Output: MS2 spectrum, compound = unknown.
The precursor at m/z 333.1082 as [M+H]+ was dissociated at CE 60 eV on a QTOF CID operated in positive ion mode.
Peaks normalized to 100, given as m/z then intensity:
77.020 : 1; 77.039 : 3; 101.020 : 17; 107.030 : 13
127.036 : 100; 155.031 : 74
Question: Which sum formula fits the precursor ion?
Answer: C14H19F2N2O3S+
Question: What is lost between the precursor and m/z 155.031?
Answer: C6H14N2O2S
Question: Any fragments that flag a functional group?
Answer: 77.039 = phenyl
Question: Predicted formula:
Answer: C14H18F2N2O3S
Question: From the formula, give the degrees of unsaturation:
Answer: 6
Question: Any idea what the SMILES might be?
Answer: Cc1cc(C(=O)N2CCN(S(C)(=O)=O)C(C)C2)c(F)cc1F
